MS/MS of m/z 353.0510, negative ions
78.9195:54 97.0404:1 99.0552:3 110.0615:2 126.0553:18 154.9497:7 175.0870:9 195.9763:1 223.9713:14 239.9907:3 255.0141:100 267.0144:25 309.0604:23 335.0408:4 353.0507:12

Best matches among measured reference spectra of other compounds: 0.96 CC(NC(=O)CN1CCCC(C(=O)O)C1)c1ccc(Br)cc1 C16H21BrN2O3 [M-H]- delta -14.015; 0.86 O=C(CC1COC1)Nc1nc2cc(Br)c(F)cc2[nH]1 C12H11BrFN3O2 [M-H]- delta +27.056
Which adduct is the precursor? [M-H]-
Monoisotopic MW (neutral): 354.0579
What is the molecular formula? C15H19BrN2O3
Write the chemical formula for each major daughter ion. 309.0604 C14H18BrN2O-; 267.0144 C11H12BrN2O-; 255.0141 C10H12BrN2O-; 126.0553 C6H8NO2-; 78.9195 Br-
Which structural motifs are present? carboxylic acid; amide; tertiary amine; benzene ring; pyrrolidine; aryl bromide
Please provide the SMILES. CC(NC(=O)CN1CCC(C(=O)O)C1)c1ccc(Br)cc1
Instrument: Bruker timsTOF Pro 2
Which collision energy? 40 eV
Collision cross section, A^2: 177.0
